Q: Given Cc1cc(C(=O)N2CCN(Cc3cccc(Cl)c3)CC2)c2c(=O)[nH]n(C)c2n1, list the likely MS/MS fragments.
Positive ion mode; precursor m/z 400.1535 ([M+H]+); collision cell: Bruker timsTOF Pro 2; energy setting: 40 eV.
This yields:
medium (5–30 %): m/z 162.067, 400.154 [C20H23ClN5O2+], 189.078, 259.120 [C13H15N4O2+], 84.069 [C4H8N2+], 245.104 [C12H13N4O2+], 231.089 [C11H11N4O2+], 208.075
tall (> 30 %): m/z 125.016 [C7H6Cl+], 233.104, 190.063, 274.131 [C13H16N5O2+]
